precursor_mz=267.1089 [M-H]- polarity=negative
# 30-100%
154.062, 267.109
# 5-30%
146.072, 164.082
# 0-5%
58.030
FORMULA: C11H16N4O4
FRAGMENTS: 164.082 C8H10N3O-; 154.062 C6H8N3O2-; 146.072 C8H8N3-
CLASS: Peptidomimetics / Hybrid peptides
SMILES: c1(CC(NC(=O)CCNC(C)=O)C(=O)O)cnc[nH]1
NAME: Acetylcarnosine
INSTRUMENT: Orbitrap ID-X
COLLISION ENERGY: NCE 20%
